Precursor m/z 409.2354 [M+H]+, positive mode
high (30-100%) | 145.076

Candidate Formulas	C20H37ClO6 (+0.6 ppm), C19H34F6S (-1.0 ppm), C22H28N6O2 (+1.8 ppm), C14H33ClN10S (-4.3 ppm), C12H31F3N8O2S (+9.4 ppm); 69 CHNOPSFCl formulas within 10 ppm
Formula	C22H28N6O2
Smiles	Cc1ccn2c(CN3CCCC(n4ncc(N5CCC(O)C5)cc4=O)C3)cnc2c1
Instrument	Bruker timsTOF Pro 2
Collision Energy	40 eV
Ccs	205.0
